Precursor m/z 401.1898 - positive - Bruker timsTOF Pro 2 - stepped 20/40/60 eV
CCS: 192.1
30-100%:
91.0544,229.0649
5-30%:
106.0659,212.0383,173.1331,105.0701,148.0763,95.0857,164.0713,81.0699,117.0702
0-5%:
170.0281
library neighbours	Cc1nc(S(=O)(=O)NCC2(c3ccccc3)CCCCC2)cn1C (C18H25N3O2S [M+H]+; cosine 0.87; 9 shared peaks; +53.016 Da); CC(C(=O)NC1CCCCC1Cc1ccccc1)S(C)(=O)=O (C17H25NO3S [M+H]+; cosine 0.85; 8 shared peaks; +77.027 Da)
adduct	[M+H]+
candidate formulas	C15H28N8OS2 (-0.6 ppm), C22H28N2O3S (+1.1 ppm), C20H33O4PS (-3.0 ppm), C15H28F3N4O3P (-6.5 ppm), C16H33ClN2O5S (+6.6 ppm); 104 CHNOPSFCl formulas within 10 ppm
formula	C22H28N2O3S
fragments	212.0383 C9H10NO3S+, 173.1331 C13H17+, 106.0659 C7H8N+, 105.0701 C8H9+, 91.0544 C7H7+
smiles	CC(=O)NCc1ccc(S(=O)(=O)NCC2(c3ccccc3)CCCCC2)cc1
